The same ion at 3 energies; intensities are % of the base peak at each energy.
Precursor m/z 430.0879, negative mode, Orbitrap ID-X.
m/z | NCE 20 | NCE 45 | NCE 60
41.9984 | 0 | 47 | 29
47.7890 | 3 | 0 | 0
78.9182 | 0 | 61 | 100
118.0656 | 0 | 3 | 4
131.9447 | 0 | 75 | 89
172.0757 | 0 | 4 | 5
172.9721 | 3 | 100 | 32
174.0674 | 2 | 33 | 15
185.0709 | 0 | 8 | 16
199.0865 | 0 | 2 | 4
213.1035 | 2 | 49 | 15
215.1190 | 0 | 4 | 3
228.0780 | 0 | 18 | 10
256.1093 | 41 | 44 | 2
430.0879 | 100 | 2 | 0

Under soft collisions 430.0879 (C19H21BrN5O2-) leads; under hard collisions 78.9182 (Br-) leads.
Adduct	[M-H]-
Fragments	256.1093 C14H14N3O2-; 228.0780 C12H10N3O2-; 213.1035 C13H13N2O-; 185.0709 C11H9N2O-; 174.0674 C9H8N3O-; 172.9721 C5H6BrN2-; 78.9182 Br-; 41.9984 CNO-
Formula	C19H22BrN5O2
Smiles	CC(=NNC(=O)c1c(Br)c(C)nn1C)c1cccc(NC(=O)C2CCC2)c1
